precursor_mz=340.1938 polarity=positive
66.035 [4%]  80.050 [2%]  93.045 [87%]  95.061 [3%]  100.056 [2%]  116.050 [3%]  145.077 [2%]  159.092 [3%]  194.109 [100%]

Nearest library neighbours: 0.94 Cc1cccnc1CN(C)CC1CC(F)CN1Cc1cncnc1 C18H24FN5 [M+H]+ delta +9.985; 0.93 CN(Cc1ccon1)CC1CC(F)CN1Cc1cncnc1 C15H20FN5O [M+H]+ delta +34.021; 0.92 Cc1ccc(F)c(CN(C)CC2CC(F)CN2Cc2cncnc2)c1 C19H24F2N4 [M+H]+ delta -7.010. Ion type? [M+H]+. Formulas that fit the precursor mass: C19H22FN5 (+1.8 ppm), C15H30FNO4S (-4.2 ppm), C13H24F3N5O2 (-5.0 ppm), C14H28F2N3O2P (-6.5 ppm), C14H25N7OS (+7.1 ppm); 29 CHNOPSFCl formulas within 10 ppm. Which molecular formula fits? C19H22FN5. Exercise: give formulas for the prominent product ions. 194.109 C10H13FN3+; 159.092 C10H11N2+; 95.061 C5H7N2+; 93.045 C5H5N2+; 66.035 C4H4N+. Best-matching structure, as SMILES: CN(Cc1cccc(C#N)c1)CC1CC(F)CN1Cc1cncnc1. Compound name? 3-[({[(2S,4S)-4-fluoro-1-[(pyrimidin-5-yl)methyl]pyrrolidin-2-yl]methyl}(methyl)amino)methyl]benzonitrile. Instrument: Bruker timsTOF Pro 2. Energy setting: 40 eV. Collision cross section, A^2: 178.7.
